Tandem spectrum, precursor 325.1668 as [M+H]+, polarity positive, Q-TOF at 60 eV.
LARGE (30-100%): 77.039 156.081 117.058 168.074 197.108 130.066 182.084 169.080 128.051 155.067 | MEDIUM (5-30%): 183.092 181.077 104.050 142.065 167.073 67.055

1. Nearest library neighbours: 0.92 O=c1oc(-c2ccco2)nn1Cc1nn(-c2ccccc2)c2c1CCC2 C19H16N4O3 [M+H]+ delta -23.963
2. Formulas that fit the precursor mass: C16H25N2O3P (-2.3 ppm), C18H20N4O2 (+2.8 ppm), C23H20N2 (-9.6 ppm); 33 CHNOPSFCl formulas within 10 ppm
3. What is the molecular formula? C18H20N4O2
4. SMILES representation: c1ccccc1-n1nc(Cn2nc(CCC)oc2=O)c2c1CCC2
